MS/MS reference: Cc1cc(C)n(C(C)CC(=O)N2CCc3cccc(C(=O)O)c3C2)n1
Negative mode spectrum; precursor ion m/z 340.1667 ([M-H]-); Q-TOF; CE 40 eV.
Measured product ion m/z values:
dominant, 30-100%: 95.0619
intermediate, 5-30%: 103.0553,163.0878
minor, 0-5%: 147.0454
CCS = 184.7
